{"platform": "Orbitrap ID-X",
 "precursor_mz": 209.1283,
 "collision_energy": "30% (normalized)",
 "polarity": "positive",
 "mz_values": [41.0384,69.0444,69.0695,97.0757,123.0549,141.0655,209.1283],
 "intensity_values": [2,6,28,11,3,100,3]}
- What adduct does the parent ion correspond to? [M+H]+
- MolecularFormula: C11H16N2O2
- SMILES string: c1(CC)c(C(=O)O)cnn1C1CCCC1
